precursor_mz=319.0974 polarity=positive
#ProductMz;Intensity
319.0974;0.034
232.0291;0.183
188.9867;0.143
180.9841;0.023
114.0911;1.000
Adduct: [M+H]+
Neutral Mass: 318.0902
Formula: C14H20Cl2N2O2
Smiles: COc1c(Cl)cc(Cl)cc1CNCCN1CCOCC1
Instrument: Orbitrap ID-X
Collision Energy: 30% (normalized)
